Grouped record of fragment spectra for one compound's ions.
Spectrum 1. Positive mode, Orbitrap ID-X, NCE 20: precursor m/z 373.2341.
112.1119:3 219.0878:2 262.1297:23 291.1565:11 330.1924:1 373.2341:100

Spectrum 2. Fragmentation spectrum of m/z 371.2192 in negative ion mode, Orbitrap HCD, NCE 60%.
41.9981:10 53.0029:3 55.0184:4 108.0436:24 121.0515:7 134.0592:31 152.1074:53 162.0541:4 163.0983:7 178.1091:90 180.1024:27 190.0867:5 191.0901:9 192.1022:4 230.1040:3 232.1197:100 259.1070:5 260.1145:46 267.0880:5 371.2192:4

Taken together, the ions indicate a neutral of 372.2268 from 373.2341 as [M+H]+, 372.2265 from 371.2192 as [M-H]-.
{"formula": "C19H28N6O2", "fragments": "from the [M-H]- precursor, 260.1145 C12H14N5O2-, 232.1197 C11H14N5O-, 178.1091 C8H12N5-, 152.1074 C9H14NO-, 134.0592 C6H6N4-", "smiles": "O=C(Nc1cnc(N2CCNCC2)nc1)C1CC(=O)N(C2CCCCC2)C1"}
